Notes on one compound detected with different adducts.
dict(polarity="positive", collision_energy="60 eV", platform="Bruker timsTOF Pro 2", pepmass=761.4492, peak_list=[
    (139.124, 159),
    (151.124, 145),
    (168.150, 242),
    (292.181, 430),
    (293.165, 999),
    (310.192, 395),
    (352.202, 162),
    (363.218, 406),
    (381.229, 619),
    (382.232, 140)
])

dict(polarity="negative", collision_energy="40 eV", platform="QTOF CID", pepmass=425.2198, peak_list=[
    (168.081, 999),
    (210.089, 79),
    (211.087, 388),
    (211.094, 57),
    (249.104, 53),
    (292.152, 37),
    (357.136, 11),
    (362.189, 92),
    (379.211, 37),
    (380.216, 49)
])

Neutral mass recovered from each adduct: 380.2210 from 761.4492 as [2M+H]+, 380.2216 from 425.2198 as [M+HCOO]-.
formula: C22H28N4O2
fragments: from the [2M+H]+ precursor, 381.229 C22H29N4O2+; 363.218 C22H27N4O+; 310.192 C19H24N3O+; 293.165 C19H21N2O+; 292.181 C19H22N3+
smiles: Cc1ccc(-c2cncc(C(=O)N3CCCCC3CNC(=O)CCN)c2)cc1
name: 3-amino-N-({1-[5-(4-methylphenyl)pyridine-3-carbonyl]piperidin-2-yl}methyl)propanamide
